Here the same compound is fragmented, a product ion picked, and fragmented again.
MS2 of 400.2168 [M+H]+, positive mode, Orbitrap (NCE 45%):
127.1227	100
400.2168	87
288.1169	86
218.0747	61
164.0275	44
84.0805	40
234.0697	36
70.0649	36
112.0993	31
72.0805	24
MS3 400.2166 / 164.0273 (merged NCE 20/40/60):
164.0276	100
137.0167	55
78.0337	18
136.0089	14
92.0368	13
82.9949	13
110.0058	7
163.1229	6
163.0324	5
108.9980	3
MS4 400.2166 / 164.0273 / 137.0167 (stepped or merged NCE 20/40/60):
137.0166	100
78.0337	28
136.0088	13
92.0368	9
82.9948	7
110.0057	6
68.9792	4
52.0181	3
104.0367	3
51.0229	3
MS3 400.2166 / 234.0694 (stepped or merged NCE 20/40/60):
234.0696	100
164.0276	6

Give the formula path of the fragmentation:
C21H30N5OS+, minus C14H24N2O gives C7H6N3S+, minus CHN gives C6H5N2S+
C21H30N5OS+, minus C10H18N2 gives C11H12N3OS+
1. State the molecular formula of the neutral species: C21H29N5OS
2. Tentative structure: CCN1CCN(CC#CCOC2CCN(c3nc4cnccc4s3)CC2)CC1
